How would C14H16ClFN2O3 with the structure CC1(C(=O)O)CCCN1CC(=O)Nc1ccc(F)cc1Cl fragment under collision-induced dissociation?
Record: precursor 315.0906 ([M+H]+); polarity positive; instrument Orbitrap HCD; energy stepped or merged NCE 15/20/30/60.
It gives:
strong (>30%): 142.0861 96.0804 114.0910 269.0851 315.0906 84.0804
medium (5-30%): 97.0882
weak (<5%): 83.0726
